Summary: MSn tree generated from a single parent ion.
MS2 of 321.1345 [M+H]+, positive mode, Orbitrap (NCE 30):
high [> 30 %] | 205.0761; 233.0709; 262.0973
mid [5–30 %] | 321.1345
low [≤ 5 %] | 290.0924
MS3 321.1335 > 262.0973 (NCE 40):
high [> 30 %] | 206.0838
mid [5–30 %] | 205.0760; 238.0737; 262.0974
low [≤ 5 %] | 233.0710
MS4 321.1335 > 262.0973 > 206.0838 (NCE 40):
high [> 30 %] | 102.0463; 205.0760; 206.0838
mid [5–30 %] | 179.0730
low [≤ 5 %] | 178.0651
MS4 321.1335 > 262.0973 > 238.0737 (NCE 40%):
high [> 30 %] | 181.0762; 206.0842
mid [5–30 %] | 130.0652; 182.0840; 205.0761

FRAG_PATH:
C18H17N4O2+ -(C2H5NO)-> C16H12N3O+ -(C2H2NO)-> C14H10N2+
{"formula": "C18H16N4O2", "smiles": "N(C)C(=O)CNC(=O)c1cc(-c2ccccn2)nc2ccccc12"}
